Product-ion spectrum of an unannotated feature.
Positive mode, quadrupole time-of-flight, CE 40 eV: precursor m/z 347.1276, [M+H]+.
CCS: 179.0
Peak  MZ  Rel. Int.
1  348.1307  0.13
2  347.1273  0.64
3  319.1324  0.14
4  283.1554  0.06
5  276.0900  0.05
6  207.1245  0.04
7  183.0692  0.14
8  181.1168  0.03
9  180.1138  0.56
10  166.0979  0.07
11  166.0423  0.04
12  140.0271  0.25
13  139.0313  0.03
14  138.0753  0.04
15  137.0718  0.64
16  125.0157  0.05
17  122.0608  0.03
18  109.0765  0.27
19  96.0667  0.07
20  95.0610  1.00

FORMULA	C17H19ClN4O2
NAME	3-(2-chlorophenyl)-4-[3-(1-methyl-1H-imidazol-5-yl)propanoyl]piperazin-2-one
SMILES	Cn1cncc1CCC(=O)N1CCNC(=O)C1c1ccccc1Cl
